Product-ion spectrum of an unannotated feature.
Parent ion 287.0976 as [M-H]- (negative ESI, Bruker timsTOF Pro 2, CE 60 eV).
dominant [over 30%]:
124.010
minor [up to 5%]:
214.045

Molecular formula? C14H16N4OS
Present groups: urea; thioether; pyridine
Structure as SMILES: CCSc1ccc(NC(=O)NCc2ccccn2)cn1
Molecule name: 3-[6-(ethylsulfanyl)pyridin-3-yl]-1-[(pyridin-2-yl)methyl]urea
